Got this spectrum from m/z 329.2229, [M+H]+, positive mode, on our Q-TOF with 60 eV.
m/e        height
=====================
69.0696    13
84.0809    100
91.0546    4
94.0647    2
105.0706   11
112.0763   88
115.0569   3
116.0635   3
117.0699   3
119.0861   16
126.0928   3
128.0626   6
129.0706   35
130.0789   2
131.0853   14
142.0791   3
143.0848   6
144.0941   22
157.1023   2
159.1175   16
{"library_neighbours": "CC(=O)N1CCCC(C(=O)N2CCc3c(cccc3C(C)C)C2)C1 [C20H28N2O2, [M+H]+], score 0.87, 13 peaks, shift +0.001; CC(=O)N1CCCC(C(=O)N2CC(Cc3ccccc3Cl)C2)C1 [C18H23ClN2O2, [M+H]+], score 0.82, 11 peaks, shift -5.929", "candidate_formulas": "C20H28N2O2 (+1.7 ppm), C19H33ClO2 (-3.9 ppm), C14H30F2N2O4 (-5.3 ppm), C13H25FN8O (+6.4 ppm), C18H27F3N2 (+9.1 ppm); 19 CHNOPSFCl formulas within 10 ppm", "formula": "C20H28N2O2", "fragments": "144.0941 C11H12+, 129.0706 C10H9+, 119.0861 C9H11+, 112.0763 C6H10NO+, 84.0809 C5H10N+", "smiles": "CC(=O)N1CCCC(C(=O)N2CCCC2c2ccc(C)c(C)c2)C1", "name": "1-{3-[2-(3,4-dimethylphenyl)pyrrolidine-1-carbonyl]piperidin-1-yl}ethan-1-one"}
